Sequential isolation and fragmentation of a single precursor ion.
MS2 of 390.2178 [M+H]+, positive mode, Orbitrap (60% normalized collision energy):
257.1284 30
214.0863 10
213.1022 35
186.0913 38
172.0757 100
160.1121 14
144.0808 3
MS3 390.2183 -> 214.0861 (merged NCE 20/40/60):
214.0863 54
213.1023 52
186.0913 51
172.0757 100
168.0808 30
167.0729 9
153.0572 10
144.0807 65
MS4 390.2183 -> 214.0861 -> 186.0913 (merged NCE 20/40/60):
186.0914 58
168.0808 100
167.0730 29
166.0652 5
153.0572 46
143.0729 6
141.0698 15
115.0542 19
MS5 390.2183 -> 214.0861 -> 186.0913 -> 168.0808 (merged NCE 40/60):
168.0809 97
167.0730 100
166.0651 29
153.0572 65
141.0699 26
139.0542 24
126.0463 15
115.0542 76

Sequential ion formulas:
C24H28N3O2+ -(C11H16N2)-> C13H12NO2+ -(CO)-> C12H12NO+ -(H2O)-> C12H10N+
{"formula": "C24H27N3O2", "smiles": "c1(CCC(=O)NCCN2CCc3ccccc3C2)cc2ccc(C)cc2[nH]c1=O", "name": "3-(2-HYDROXY-7-METHYLQUINOLIN-3-YL)-N-[2-(1,2,3,4-TETRAHYDROISOQUINOLIN-2-YL)ETHYL]PROPANAMIDE"}
